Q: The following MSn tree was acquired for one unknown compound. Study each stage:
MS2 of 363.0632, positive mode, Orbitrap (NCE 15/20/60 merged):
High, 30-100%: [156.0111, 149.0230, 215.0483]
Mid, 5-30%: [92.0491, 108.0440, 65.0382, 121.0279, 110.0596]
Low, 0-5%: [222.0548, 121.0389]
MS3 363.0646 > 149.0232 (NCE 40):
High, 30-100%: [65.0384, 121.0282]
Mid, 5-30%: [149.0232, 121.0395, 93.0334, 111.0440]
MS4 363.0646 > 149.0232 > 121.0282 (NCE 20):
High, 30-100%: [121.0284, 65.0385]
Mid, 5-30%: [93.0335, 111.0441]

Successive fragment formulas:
C16H15N2O6S+ -(C8H10N2O3S)-> C8H5O3+ -(CO)-> C7H5O2+
adduct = [M+H]+
formula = C16H14N2O6S
class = Benzenoids > Benzene and substituted derivatives > Anilides
name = Phthalylsulfacetamide
smiles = CC(=O)NS(=O)(=O)c1ccc(NC(=O)c2ccccc2C(=O)O)cc1
